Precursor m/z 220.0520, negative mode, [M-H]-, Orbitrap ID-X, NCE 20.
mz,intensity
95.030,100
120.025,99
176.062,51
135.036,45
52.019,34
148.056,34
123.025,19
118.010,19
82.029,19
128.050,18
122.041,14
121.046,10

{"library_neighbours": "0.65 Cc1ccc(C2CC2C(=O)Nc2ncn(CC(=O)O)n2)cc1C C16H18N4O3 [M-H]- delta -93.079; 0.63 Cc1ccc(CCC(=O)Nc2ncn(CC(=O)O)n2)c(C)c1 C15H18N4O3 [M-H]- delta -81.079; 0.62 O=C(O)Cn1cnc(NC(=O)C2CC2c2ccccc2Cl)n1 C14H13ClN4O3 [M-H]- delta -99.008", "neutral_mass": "221.0601", "formula": "C10H8FN3O2", "fragments": "176.062 C9H7FN3-; 95.030 C6H4F-", "groups": "carboxylic acid, benzene ring, aryl fluoride", "smiles": "O=C(O)c1cn(Cc2cccc(F)c2)nn1"}
